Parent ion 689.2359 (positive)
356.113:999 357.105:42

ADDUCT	[2M+Na]+
FORMULA	C18H15N5O2
FRAGMENTS	356.113 C18H15N5NaO2+
INSTRUMENT	Bruker timsTOF Pro 2
COLLISION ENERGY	20 eV
CCS	261.1
